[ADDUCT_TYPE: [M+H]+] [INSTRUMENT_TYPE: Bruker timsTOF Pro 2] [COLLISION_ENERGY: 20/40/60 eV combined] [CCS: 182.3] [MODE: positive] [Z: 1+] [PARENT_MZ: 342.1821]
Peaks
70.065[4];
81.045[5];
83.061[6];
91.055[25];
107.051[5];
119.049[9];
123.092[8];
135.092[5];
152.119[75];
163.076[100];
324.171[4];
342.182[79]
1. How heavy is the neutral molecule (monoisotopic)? 341.1739
2. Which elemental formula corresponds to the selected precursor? C19H24N3O3+
3. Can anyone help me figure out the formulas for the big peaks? 163.076 C10H11O2+, 152.119 C8H14N3+, 91.055 C7H7+
4. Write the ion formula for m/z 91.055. C7H7+
5. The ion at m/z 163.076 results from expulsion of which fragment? C9H13N3O
6. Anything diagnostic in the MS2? 91.055 = benzyl/tropylium
7. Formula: C19H23N3O3
8. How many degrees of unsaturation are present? 10
9. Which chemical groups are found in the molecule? amide, benzene ring, piperidine, pyrazole
10. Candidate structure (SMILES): CC(C(=O)N1CCCC(c2ccn[nH]2)C1)c1ccc2c(c1)OCCO2
